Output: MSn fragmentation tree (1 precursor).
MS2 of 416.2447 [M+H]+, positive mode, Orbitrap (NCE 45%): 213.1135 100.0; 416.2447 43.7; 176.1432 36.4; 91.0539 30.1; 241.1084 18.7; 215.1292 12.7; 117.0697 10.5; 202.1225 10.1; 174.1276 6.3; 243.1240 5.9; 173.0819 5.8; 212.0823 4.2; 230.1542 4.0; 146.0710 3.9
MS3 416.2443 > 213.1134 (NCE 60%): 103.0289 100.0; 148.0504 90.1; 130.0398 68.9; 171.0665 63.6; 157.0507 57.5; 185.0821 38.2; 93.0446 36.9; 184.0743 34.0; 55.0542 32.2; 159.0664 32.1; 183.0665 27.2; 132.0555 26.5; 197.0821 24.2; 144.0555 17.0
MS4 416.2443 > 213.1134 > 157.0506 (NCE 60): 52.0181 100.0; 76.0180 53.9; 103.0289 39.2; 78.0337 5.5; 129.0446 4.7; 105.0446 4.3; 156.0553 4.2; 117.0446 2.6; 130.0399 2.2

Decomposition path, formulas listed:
C25H30N5O+ -(C13H17NO)-> C12H13N4+ -(C4H8)-> C8H5N4+
1. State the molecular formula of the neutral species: C25H29N5O
2. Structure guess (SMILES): C(=O)(C1CCCN(c2cnc3nccnc3c2)C1)N1CCC(Cc2ccccc2)CC1
3. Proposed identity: 3-(4-BENZYLPIPERIDINE-1-CARBONYL)-1-{PYRIDO[2,3-B]PYRAZIN-7-YL}PIPERIDINE
